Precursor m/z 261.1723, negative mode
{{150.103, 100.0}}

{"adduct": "[M-H]-", "formula": "C14H22N4O", "smiles": "CC1CC(NC(=O)Nc2cnc(C(C)(C)C)nc2)C1", "instrument": "Orbitrap ID-X", "collision_energy": "NCE 30%"}
